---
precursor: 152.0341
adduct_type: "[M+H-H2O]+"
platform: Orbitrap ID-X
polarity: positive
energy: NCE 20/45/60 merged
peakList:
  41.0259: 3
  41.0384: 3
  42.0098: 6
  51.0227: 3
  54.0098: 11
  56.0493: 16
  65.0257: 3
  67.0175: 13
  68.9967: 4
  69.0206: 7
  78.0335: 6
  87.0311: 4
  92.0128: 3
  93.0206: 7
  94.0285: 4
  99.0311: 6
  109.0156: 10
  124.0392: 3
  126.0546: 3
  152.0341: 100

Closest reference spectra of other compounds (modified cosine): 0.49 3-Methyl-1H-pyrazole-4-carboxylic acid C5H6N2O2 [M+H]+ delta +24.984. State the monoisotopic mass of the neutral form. 169.0375. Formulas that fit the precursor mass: C5H9F2NOS (+0.6 ppm), C7H7NO4 (-0.7 ppm). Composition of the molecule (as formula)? C7H7NO4. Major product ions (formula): 124.0392 C6H6NO2+, 109.0156 C5H3NO2+, 94.0285 C5H4NO+, 93.0206 C5H3NO+, 78.0335 C5H4N+. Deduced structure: COc1cc[nH]c(=O)c1C(=O)O.
